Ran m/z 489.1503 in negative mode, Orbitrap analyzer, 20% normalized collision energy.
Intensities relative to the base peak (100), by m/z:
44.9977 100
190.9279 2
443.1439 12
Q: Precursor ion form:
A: [M+HCOO]-
Q: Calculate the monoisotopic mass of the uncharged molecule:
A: 444.1522
Q: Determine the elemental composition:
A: C21H19F3N6O2
Q: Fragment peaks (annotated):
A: 443.1439 C21H18F3N6O2-
Q: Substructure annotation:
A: amide; pyridine; pyrrolidine; pyrimidine; trifluoromethyl
Q: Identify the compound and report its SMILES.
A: O=C(Cn1cnc2ncccc2c1=O)N1CC2CN(c3ccc(C(F)(F)F)cn3)CC2C1
